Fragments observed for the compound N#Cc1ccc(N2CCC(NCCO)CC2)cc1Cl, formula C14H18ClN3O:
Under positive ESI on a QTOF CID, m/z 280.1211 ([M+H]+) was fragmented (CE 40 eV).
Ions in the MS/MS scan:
HIGH (> 30 %): [163.007	219.069	165.022	191.037]
MID (5–30 %): [177.022	135.995	155.061	156.069	204.045	129.045	217.053	184.100	189.022]
CCS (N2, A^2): 173.3
